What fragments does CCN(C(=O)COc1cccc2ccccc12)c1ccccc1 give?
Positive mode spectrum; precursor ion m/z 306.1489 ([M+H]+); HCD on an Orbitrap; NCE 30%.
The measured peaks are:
70.065:8[C4H8N+] 91.054:4[C7H7+] 92.062:34 93.057:16[C6H7N+] 94.065:5[C6H8N+] 106.065:4[C7H8N+] 121.089:13[C8H11N+] 122.096:29[C8H12N+] 129.070:9[C10H9+] 134.096:34[C9H12N+] 135.068:41[C8H9NO+] 157.065:100[C11H9O+] 162.091:31[C10H12NO+] 163.099:10[C10H13NO+] 185.060:68[C12H9O2+]
